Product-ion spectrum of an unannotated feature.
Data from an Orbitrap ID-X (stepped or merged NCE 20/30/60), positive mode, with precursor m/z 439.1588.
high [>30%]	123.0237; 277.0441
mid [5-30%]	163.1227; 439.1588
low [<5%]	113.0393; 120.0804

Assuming [M+H]+, what neutral mass results? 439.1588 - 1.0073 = 438.1515 Da.
5 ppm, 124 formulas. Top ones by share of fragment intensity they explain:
C20H21F3N4O4 +0.1 ppm, 100%
C15H27N4O9P -0.1 ppm, 100%
C17H26Cl2F2N6O +0.5 ppm, 100%
C23H23FN4O2S -2.4 ppm, 100%
Fragment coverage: C23H23FN4O2S equals C20H21F3N4O4. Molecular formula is C23H23FN4O2S (-2.4 ppm, RDBE 14).
Interpretation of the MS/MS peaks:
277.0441 C13H10FN2O2S+, loss of C10H14N2
163.1227 C10H15N2+, loss of C13H9FN2O2S
123.0237 C7H4FO+, loss of C16H20N4OS
Fragment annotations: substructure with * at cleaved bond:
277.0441 *C(=O)CCc1csc(NC(=O)c2ccc(F)cc2)n1
163.1227 *N1CCN(c2ccccc2)CC1
123.0237 *C(=O)c1ccc(F)cc1
Assigned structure O=C(Nc1nc(CCC(=O)N2CCN(c3ccccc3)CC2)cs1)c1ccc(F)cc1; molecular formula C23H23FN4O2S.
